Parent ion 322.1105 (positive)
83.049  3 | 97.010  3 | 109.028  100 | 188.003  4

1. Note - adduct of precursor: [M+H]+
2. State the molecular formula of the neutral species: C16H19NO4S
3. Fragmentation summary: 109.028 C6H5O2+
4. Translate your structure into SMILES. CCOC(=O)c1c(NC(=O)c2ccoc2C)sc(C)c1CC
5. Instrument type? Orbitrap ID-X
6. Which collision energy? 60% (normalized)
